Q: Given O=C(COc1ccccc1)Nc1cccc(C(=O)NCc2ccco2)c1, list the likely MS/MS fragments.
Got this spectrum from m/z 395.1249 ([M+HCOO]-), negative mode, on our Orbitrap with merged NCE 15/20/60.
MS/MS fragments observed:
- > 30 %: 349.1184 93.0340
- 5–30 %: 291.1131 216.0657 41.9980 256.0607
- ≤ 5 %: 211.0868 44.9977
